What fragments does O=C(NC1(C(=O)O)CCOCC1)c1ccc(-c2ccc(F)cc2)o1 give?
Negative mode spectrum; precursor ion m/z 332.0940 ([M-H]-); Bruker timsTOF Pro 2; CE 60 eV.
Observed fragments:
mz,intensity,formula
95.0293,42,C6H4F-
119.0301,32,
132.0381,53,C9H5F-
141.0343,81,C10H5O-
160.0325,100,C10H5FO-
161.0401,77,
162.0362,23,
187.0200,66,C11H4FO2-
CCS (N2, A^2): 181.8
